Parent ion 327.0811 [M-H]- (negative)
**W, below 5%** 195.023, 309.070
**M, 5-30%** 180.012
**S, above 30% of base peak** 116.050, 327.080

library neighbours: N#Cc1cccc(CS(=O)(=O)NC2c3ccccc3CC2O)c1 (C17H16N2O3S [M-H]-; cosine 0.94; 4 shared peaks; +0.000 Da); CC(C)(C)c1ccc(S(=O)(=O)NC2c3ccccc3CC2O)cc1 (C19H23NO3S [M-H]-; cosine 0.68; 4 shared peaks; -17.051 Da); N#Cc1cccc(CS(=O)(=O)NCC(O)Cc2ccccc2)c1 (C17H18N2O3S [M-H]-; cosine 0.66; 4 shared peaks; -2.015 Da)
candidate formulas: C17H16N2O3S (+0.6 ppm), C7H12ClF3N10 (-1.0 ppm), C16H21ClO3S (-4.9 ppm), C18H17O4P (+5.9 ppm); 78 CHNOPSFCl formulas within 10 ppm
formula: C17H16N2O3S
fragments: 309.070 C17H13N2O2S-, 195.023 C8H7N2O2S-, 180.012 C8H6NO2S-, 116.050 C8H6N-
neutral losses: H2O (water) to 309.070
smiles: C1(NS(=O)(=O)Cc2ccc(C#N)cc2)c2ccccc2CC1O
instrument: Bruker timsTOF Pro 2
collision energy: 20 eV
ccs: 173.9
